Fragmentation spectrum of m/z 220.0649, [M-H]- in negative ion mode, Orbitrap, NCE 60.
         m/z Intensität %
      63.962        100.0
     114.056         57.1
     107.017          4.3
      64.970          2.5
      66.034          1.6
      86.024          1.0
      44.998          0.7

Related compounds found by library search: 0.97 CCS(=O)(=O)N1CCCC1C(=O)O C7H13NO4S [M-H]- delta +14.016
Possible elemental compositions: C8H15NO4S (0.0 ppm), C11H12ClN3 (+0.9 ppm), C6H9F2N5O2 (-1.2 ppm), C9H8FN5O (+4.0 ppm), C8H13ClFN3O (-4.3 ppm); 6 CHNOPSFCl formulas within 5 ppm
Chemical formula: C8H15NO4S
Structure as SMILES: S(=O)(=O)(CCC)N1CCCC1C(=O)O
